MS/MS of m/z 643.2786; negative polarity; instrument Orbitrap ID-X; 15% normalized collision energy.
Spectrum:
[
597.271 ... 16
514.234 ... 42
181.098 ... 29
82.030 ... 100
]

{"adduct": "[M+HCOO]-", "formula": "C31H39FN4O7", "precursor_ion": "C32H40FN4O9-", "class": "Carboxylic acids and derivatives / Carboxylic acid derivatives", "smiles": "C1CNC(=O)C1CC(C=CC(=O)OCC)NC(=O)C(CC(=O)C(NC(=O)c1cc(C)on1)C(C)C)Cc1ccc(F)cc1", "name": "Rupintrivir"}
